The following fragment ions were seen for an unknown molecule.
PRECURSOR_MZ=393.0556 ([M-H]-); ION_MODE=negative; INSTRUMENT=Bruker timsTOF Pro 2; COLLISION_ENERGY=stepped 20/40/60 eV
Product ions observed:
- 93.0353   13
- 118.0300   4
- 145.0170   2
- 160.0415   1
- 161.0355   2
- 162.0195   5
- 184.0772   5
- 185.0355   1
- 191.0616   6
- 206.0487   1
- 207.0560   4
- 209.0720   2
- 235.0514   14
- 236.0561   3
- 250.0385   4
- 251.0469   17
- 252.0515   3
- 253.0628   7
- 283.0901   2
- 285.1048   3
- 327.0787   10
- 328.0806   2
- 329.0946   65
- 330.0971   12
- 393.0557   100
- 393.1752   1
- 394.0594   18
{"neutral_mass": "394.0623", "fragments": "184.0772 C12H10NO-; 118.0300 C7H4NO-; 93.0353 C6H5O-", "formula": "C20H14N2O5S", "smiles": "S(=O)(=O)(Nc1cccc(Oc2ccccc2)c1)c1ccc2c(c1)C(=O)NC2=O", "name": "1,3-dioxo-N-(3-phenoxyphenyl)-2,3-dihydro-1H-isoindole-5-sulfonamide"}
